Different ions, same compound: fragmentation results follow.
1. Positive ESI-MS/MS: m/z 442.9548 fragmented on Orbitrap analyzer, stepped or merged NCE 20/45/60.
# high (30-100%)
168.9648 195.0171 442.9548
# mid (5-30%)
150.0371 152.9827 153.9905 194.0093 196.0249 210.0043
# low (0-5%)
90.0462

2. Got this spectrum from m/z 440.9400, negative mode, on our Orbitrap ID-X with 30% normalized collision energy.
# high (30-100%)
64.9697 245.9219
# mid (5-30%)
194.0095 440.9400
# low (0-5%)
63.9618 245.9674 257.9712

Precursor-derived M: 441.9475 from 442.9548 as [M+H]+; 441.9473 from 440.9400 as [M-H]-.
1. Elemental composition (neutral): C16H15BrN2O2S3
2. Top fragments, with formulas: from the [M-H]- precursor, 257.9712 C9H8NO2S3-; 245.9219 C7H5BrNO2S-; 194.0095 C9H8NS2-; 64.9697 HO2S-
3. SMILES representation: Cc1sc(-c2csc(C)n2)cc1S(=O)(=O)NCc1ccc(Br)cc1
